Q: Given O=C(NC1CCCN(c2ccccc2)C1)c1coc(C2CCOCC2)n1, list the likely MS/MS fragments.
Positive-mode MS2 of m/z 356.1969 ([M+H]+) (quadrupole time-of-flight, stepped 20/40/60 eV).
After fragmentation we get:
(77.0387, 7)
(104.0499, 15)
(106.0656, 5)
(118.0655, 7)
(130.0656, 7)
(132.0813, 23)
(145.0887, 2)
(158.0970, 18)
(160.1127, 100)
(180.0658, 2)
(263.1393, 4)
(356.1976, 90)
CCS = 193.8
